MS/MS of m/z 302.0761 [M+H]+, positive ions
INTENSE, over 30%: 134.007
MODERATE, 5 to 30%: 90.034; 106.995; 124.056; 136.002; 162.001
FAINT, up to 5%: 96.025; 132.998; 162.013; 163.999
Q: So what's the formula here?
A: C15H12FN3OS
Q: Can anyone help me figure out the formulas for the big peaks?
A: 162.001 C8H4NOS+, 124.056 C7H7FN+, 90.034 C6H4N+
Q: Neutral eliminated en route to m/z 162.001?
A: C7H9FN2
Q: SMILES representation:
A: CC(NC(=O)c1ccc2ncsc2c1)c1ncccc1F
Q: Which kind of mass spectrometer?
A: Bruker timsTOF Pro 2
Q: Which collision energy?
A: 60 eV
Q: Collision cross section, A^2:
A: 168.1
